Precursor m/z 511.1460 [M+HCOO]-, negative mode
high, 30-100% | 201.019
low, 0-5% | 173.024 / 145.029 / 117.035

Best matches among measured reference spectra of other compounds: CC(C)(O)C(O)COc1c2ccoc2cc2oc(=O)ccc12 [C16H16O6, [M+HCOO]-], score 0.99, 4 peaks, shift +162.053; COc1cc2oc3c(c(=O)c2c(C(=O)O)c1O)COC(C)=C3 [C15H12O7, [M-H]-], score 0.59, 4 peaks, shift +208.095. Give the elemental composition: C22H26O11. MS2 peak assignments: 201.019 C11H5O4-. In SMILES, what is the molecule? CC(C)(OC1OC(CO)C(O)C(O)C1O)C(O)COc1c2ccoc2cc2oc(=O)ccc12. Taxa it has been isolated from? Prangos pabularia. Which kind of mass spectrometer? Orbitrap ID-X. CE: NCE 15/20/60 merged.
